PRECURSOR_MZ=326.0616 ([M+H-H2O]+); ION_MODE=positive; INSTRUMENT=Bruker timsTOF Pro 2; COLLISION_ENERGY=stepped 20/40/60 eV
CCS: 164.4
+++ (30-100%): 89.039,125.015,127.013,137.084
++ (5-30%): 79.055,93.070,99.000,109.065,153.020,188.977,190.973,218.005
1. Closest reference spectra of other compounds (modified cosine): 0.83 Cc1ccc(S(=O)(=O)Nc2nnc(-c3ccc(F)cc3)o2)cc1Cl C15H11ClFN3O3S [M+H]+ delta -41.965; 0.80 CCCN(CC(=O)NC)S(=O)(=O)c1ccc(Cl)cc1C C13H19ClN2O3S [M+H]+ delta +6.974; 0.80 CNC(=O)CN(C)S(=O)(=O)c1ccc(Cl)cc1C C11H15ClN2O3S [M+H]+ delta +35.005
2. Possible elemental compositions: C15H18ClNO4S (+1.1 ppm), C14H18NO5PS (+1.6 ppm), C24H9NO2 (+4.5 ppm), C13H21Cl2FNO2P (-6.4 ppm); 98 CHNOPSFCl formulas within 10 ppm
3. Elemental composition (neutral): C15H18ClNO4S
4. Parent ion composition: C15H17ClNO3S+
5. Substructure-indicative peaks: 125.015 = chlorobenzyl
6. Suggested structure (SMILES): Cc1cccc(Cl)c1S(=O)(=O)N1CCC2(CC1)CC2C(=O)O
